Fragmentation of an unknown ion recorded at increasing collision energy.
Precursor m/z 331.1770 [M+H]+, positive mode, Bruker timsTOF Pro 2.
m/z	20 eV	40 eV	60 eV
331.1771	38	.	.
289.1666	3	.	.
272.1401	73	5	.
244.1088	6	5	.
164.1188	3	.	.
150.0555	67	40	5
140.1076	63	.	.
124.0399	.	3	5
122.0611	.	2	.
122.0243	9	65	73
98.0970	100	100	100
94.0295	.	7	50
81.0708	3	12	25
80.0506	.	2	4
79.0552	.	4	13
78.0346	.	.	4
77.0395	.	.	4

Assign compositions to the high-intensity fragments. 272.1401 C15H18N3O2+, 140.1076 C8H14NO+, 98.0970 C6H12N+, 94.0295 C5H4NO+, 81.0708 C6H9+, 79.0552 C6H7+. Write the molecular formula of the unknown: C17H22N4O3. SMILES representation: CCOc1ncccc1-c1nc(C2(NC(C)=O)CCCCC2)no1.
